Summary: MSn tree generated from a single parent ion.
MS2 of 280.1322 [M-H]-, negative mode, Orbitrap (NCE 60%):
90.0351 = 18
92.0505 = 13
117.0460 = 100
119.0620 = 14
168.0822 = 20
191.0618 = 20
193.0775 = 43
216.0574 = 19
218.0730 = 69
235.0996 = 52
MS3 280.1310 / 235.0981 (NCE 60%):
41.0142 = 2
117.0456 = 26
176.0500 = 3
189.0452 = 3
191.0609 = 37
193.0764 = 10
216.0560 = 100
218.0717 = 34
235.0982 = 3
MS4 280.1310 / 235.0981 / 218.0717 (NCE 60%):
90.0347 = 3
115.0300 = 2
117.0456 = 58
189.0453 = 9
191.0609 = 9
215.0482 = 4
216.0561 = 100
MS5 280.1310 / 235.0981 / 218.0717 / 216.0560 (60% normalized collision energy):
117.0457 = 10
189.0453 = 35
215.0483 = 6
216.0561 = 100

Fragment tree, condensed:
C14H14N7-, minus H3N3 gives C14H11N4-, minus H3N gives C14H8N3-, minus H2 gives C14H6N3-
1. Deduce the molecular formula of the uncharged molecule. C14H15N7
2. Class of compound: Benzene and substituted derivatives / Phenylhydrazines
3. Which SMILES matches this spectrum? N=C(N)c1ccc(N=NNc2ccc(C(=N)N)cc2)cc1
4. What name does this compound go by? Diminazene
